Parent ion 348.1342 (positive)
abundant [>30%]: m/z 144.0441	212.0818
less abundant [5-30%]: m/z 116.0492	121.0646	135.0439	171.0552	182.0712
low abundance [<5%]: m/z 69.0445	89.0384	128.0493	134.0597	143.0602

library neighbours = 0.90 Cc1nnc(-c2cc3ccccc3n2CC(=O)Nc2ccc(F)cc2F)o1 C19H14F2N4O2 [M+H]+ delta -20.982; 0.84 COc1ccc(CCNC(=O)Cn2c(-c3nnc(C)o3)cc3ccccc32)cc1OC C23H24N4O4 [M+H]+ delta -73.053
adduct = [M+H]+
candidate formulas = C20H17N3O3 (-0.2 ppm), C10H23F2N5O2S2 (+2.3 ppm), C11H23ClFN3O6 (+2.8 ppm); 38 CHNOPSFCl formulas within 5 ppm
formula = C20H17N3O3
precursor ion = C20H18N3O3+
smiles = COc1ccc(C(=O)Cn2c(-c3nnc(C)o3)cc3ccccc32)cc1
instrument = Orbitrap ID-X
collision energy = 60% (normalized)
